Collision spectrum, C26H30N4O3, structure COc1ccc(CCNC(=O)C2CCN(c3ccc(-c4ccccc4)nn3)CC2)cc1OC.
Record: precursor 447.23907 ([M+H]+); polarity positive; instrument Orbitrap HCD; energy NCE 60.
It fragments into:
82.06490 6 C5H8N+
150.06749 7 C9H10O2+
157.07594 11 C10H9N2+
165.09105 14 C10H13O2+
184.08697 100 C11H10N3+
210.10274 19 C13H12N3+
238.13409 68 C15H16N3+
266.12912 32 C16H16N3O+
